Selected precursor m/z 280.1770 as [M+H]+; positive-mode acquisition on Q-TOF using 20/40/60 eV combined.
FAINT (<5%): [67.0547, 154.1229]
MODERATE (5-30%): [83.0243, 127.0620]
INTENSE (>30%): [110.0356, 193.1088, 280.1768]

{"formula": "C13H21N5O2", "name": "N-[(1R,2S)-2-(3-hydroxypyrrolidin-1-yl)cyclopentyl]-2-methyl-2H-1,2,3-triazole-4-carboxamide", "smiles": "Cn1ncc(C(=O)NC2CCCC2N2CCC(O)C2)n1"}
